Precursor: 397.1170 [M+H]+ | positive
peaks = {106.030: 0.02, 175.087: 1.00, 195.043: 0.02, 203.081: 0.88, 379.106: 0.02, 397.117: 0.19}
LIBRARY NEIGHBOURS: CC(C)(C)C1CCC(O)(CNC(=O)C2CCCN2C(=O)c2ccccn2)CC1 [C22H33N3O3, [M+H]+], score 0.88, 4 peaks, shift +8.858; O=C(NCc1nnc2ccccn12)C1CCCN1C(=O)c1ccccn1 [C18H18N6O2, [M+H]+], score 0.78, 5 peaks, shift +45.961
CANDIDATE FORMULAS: C19H17ClN6O2 (-1.1 ppm), C15H28Cl2F2O3S (-1.8 ppm), C12H22F2O12 (+4.5 ppm); 95 CHNOPSFCl formulas within 5 ppm
FORMULA: C19H17ClN6O2
SMILES: O=C(Nc1ccn(-c2ncccc2Cl)n1)C1CCCN1C(=O)c1ccncc1
INSTRUMENT: Orbitrap ID-X
COLLISION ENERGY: 15% (normalized)
